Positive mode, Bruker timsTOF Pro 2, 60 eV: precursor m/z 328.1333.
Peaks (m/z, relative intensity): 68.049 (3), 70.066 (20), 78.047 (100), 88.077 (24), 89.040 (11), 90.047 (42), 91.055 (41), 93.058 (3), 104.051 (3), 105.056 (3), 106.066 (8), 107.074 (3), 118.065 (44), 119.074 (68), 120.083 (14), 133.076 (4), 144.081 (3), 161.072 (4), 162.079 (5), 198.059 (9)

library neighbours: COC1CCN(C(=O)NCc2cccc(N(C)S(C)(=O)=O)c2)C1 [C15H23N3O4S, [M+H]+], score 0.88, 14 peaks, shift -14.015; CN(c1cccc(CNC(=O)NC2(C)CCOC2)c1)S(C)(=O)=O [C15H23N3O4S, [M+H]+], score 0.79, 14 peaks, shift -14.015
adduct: [M+H]+
neutral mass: 327.1253
candidate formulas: C14H21N3O4S (+2.3 ppm), C10H20F2N5O3P (-3.5 ppm), C20H16F3N (+7.8 ppm); 49 CHNOPSFCl formulas within 10 ppm
formula: C14H21N3O4S
precursor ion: C14H22N3O4S+
diagnostic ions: 91.055 = benzyl/tropylium
smiles: CN(c1cccc(CNC(=O)NC2CC(O)C2)c1)S(C)(=O)=O
